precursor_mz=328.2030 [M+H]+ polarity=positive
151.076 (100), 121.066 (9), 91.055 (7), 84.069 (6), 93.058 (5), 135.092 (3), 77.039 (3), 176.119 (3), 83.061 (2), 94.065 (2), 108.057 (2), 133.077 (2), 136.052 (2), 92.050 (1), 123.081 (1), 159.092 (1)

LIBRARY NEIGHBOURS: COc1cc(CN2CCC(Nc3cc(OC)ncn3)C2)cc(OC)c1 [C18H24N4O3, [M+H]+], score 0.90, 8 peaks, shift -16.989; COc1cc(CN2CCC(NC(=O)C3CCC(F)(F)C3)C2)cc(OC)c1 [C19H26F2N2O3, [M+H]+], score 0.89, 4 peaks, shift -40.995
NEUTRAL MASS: 327.1947
FORMULA: C19H25N3O2
SMILES: COc1cc(CN2CCN(Cc3ccccn3)CC2)cc(OC)c1
NAME: 1-[(3,5-dimethoxyphenyl)methyl]-4-[(pyridin-2-yl)methyl]piperazine
INSTRUMENT: Bruker timsTOF Pro 2
COLLISION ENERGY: 40 eV
CCS: 187.1
